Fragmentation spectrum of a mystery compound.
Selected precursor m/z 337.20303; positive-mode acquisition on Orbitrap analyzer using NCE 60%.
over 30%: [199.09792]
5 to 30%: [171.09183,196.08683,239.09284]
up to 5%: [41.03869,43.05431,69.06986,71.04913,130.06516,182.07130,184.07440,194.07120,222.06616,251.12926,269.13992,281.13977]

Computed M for [M+H]+: 337.20303 - 1.0073 = 336.1958
Q: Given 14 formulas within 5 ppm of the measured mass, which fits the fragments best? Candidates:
C20H24N4O +2.2 ppm, 100%
C16H29FO6 +2.8 ppm, 87%
C10H25FN10S -3.2 ppm, 72%
C10H22F2N10O +3.4 ppm, 98%
C12H28N6O3S +4.1 ppm, 24%
best_formula=C20H24N4O ppm_error=+2.2 rdbe=11
Fragment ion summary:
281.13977 C16H17N4O+, loss of C4H8
269.13992 C15H17N4O+, loss of C5H8
251.12926 C15H15N4+, loss of C5H10O
239.09284 C13H11N4O+, loss of C7H14
199.09792 C11H11N4+, loss of C9H14O
196.08683 C12H10N3+, loss of C8H15NO
171.09183 C11H11N2+, loss of C9H14N2O
Substructure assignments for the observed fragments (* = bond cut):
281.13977 *C(*)Nc1nc2cc(C)ccc2cc1-c1noc(CCC)n1
269.13992 *Nc1nc2cc(C)ccc2cc1-c1noc(CCC)n1
239.09284 *Cc1nc(-c2cc3ccc(C)cc3nc2N*)no1
Class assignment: Organoheterocyclic compounds > Quinolines and derivatives > Aminoquinolines and derivatives
These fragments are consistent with N-cyclopentyl-7-methyl-3-(5-propyl-1,2,4-oxadiazol-3-yl)quinolin-2-amine, C20H24N4O (CCCc1nc(-c2cc3ccc(C)cc3nc2NC2CCCC2)no1).
